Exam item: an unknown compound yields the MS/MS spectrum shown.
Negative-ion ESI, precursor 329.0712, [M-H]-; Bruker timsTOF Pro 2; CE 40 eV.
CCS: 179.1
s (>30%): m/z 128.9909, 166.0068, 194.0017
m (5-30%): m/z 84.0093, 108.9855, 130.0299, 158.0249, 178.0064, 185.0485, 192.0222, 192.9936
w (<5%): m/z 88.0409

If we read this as [M-H]-, the neutral should be 329.0712 + 1.0073 = 330.0785 Da.
Formula: C14H16ClFN2O4, +0.6 ppm, RDBE 7 (one of 81 candidates at 10 ppm).
Explained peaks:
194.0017 C9H5ClNO2-, loss of C5H10FNO2
166.0068 C8H5ClNO-, loss of C6H10FNO3
130.0299 C8H4NO-, loss of C6H11ClFNO3
128.9909 C6H3ClF-, loss of C8H12N2O4
108.9855 C6H2Cl-, loss of C8H13FN2O4
Fragment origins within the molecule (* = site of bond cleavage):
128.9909 *c1ccc(Cl)cc1F
108.9855 *c1ccc(Cl)cc1*
Answer: 2-{[(4R)-1-(4-chloro-2-fluorobenzoyl)-4-hydroxypyrrolidin-3-yl](methyl)amino}acetic acid; C14H16ClFN2O4; CN(CC(=O)O)C1CN(C(=O)c2ccc(Cl)cc2F)CC1O
